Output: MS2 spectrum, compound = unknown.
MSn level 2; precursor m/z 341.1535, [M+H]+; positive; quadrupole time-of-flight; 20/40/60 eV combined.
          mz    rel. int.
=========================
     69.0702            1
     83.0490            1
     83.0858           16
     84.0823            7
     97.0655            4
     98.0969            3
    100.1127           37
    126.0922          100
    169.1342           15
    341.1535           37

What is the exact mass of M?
340.1457
Assign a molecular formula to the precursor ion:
C16H25N2O4S+
Fragment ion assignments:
126.0922 C7H12NO+, 100.1127 C6H14N+, 83.0858 C6H11+
How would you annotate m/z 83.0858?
C6H11+
Fragment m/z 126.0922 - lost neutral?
C9H13NO3S
Which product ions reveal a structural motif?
84.0823 = tetrahydropyridinium (piperidine type)
Molecular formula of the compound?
C16H24N2O4S
Anyone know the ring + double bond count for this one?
6
What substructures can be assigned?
urea; benzene ring; piperidine
Suggested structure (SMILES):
O=S(C)(=O)c1ccc(OCCNC(=O)N2CCC(C)CC2)cc1
Title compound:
N-[2-(4-methanesulfonylphenoxy)ethyl]-4-methylpiperidine-1-carboxamide
